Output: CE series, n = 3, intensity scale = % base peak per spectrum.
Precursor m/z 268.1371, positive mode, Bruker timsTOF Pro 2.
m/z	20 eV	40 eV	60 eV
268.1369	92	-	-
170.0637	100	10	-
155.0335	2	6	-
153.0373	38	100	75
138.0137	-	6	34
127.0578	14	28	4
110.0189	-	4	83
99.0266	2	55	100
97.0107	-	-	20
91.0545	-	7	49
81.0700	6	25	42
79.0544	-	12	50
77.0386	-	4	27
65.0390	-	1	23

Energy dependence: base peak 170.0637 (C8H12NOS+) at low CE -> 99.0266 (C5H7S+) at high CE.
{"adduct": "[M+H]+", "fragments": "170.0637 C8H12NOS+; 153.0373 C8H9OS+; 138.0137 C7H6OS+; 127.0578 C7H11S+; 110.0189 C6H6S+; 99.0266 C5H7S+; 97.0107 C5H5S+; 81.0700 C6H9+", "formula": "C14H21NO2S", "smiles": "C(C)c1sc(C(=O)NC2CCC(O)CC2)cc1C", "name": "5-ethyl-N-(4-hydroxycyclohexyl)-4-methylthiophene-2-carboxamide"}
